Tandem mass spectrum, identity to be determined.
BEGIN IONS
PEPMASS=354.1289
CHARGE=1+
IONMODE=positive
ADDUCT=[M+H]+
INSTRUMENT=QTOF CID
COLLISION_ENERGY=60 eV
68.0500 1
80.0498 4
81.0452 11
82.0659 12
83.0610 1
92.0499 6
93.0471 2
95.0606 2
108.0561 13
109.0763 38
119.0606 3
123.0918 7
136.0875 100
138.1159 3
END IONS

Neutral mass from [M+H]+: 354.1289 - 1.0073 = 353.1216 Da.
Taking C16H20FN3O3S from the 83 candidates at 10 ppm (+1.9 ppm error, RDBE 8).
Main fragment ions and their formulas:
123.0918 C7H11N2+, loss of C9H10FNO3S
119.0606 C7H7N2+, loss of C9H14FNO3S
80.0498 C5H6N+, loss of C11H15FN2O3S
Identified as CCN(CC)c1ccc(NS(=O)(=O)c2ccc(OC)cc2F)cn1 (molecular formula C16H20FN3O3S).
Other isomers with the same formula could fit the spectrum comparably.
